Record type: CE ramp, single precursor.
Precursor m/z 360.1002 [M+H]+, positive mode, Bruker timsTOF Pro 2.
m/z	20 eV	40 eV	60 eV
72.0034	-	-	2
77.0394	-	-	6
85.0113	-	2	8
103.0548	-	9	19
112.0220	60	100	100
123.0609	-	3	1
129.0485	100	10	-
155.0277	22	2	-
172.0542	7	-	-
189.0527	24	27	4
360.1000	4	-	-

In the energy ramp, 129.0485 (C5H9N2S+) starts as the base peak and 112.0220 (C5H6NS+) ends as it.
- Identify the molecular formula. C15H16F3N3O2S
- Putative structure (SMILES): C(F)(F)(F)Oc1ccc(C(C)NC(=O)NCc2ncc(C)s2)cc1
